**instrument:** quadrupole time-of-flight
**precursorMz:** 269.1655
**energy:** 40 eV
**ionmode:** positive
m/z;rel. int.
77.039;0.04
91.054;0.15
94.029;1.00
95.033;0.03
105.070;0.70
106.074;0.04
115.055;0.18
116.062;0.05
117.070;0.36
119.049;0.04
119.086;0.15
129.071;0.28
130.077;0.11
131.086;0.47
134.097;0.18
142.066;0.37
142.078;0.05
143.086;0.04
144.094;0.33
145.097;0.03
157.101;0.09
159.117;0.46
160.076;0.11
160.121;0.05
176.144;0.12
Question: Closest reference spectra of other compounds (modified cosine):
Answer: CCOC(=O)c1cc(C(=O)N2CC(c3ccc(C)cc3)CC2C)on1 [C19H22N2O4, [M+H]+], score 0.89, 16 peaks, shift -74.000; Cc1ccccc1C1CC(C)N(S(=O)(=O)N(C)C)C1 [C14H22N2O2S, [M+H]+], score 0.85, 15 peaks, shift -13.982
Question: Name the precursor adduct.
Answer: [M+H]+
Question: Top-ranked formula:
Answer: C17H20N2O
Question: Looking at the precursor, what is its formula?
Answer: C17H21N2O+
Question: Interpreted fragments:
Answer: 131.086 C10H11+; 105.070 C8H9+; 94.029 C5H4NO+
Question: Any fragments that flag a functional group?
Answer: 91.054 = benzyl/tropylium
Question: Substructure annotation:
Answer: amide, benzene ring, pyrrolidine
Question: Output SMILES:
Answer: C1(c2ccccc2C)CC(C)N(C(=O)c2ccc[nH]2)C1
Question: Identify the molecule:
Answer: 2-[2-methyl-4-(2-methylphenyl)pyrrolidine-1-carbonyl]-1H-pyrrole
